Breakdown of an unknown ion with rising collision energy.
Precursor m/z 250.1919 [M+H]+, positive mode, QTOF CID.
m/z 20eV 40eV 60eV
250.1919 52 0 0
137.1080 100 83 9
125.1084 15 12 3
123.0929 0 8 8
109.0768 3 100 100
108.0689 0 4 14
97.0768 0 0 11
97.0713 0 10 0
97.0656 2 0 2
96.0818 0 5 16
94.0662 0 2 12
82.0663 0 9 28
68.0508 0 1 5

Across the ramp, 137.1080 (C8H13N2+) is the base peak at the low end and 109.0768 (C6H9N2+) at the high end.
{"formula": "C14H23N3O", "smiles": "CCn1nc(C)c(CNC(=O)C2CC2(C)C)c1C"}
